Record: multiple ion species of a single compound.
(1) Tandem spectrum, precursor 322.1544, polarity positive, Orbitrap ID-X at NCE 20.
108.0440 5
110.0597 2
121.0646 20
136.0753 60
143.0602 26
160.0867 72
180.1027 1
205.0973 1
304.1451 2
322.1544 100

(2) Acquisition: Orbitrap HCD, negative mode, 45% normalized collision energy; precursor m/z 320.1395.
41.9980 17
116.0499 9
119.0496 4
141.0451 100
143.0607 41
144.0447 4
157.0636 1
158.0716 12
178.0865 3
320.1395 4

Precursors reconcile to 321.1471 from 322.1544 as [M+H]+; 321.1468 from 320.1395 as [M-H]-.
Formula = C19H19N3O2
Fragments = from the [M-H]- precursor, 158.0716 C9H8N3-, 143.0607 C9H7N2-, 141.0451 C9H5N2-, 116.0499 C8H6N-, 41.9980 CNO-
Smiles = COc1ccc(CCC(=O)NN=Cc2c[nH]c3ccccc23)cc1
